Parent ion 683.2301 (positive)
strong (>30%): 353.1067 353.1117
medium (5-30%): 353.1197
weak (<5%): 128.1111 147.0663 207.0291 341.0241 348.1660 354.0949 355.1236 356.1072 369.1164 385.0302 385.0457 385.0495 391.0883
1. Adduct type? [2M+Na]+
2. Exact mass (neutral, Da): 330.1216
3. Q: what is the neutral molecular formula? C17H18N2O5
4. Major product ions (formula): 353.1117 C17H18N2NaO5+
5. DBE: 10
6. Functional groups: carboxylic acid; amide; benzene ring; morpholine
7. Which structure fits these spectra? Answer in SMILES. O=C(O)CC1CN(C(=O)Cc2coc(-c3ccccc3)n2)CCO1
8. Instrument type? Bruker timsTOF Pro 2
9. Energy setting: 40 eV
10. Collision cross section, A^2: 243.2
